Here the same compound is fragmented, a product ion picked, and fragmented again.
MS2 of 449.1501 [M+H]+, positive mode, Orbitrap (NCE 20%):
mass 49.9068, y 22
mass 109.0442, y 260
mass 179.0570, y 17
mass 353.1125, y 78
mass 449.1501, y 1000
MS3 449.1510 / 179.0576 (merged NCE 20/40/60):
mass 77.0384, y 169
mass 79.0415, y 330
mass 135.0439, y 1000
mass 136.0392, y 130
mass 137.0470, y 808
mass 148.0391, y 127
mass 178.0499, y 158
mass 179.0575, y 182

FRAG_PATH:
C25H22FN2O5+, minus C16H13FNO2 gives C9H9NO3+
- Elemental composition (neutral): C25H21FN2O5
- Candidate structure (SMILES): C1Cc2c(OCC(=O)Nc3ccc4c(c3)OCO4)cccc2C(=O)N1Cc1ccc(F)cc1
